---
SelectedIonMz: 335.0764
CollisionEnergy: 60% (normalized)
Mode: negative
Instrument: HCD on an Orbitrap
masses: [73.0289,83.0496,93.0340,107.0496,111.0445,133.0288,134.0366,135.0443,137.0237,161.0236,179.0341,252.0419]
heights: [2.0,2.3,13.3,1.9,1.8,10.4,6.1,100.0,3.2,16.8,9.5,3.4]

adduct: [M-H]-
formula: C16H16O8
smiles: O=C(C=Cc1ccc(O)c(O)c1)OC1CC(C(=O)O)=CC(O)C1O
name: 5-O-Caffeoylshikimic acid
